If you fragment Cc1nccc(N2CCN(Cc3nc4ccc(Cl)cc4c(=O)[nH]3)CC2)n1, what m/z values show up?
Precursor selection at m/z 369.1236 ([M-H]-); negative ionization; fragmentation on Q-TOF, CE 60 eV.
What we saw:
strong (>30%): 108.0568 [C5H6N3-] 192.0089 218.0133 [C10H5ClN3O-]
medium (5-30%): 190.9998 [C9H4ClN2O-] 197.0578 234.0428
weak (<5%): 149.9993 [C7H3ClN2-] 177.9922 220.0344
